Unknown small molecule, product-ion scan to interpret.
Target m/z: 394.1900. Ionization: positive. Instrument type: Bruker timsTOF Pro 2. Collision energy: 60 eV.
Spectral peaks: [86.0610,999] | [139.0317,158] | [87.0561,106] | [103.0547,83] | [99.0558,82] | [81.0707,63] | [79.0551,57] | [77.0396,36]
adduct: [M+H]+
formula: C20H28ClN3O3
smiles: CC(=O)N1CCN(C(=O)NCCc2cccc(Cl)c2)CCC12CCOCC2
name: 7-acetyl-N-[2-(3-chlorophenyl)ethyl]-3-oxa-7,10-diazaspiro[5.6]dodecane-10-carboxamide
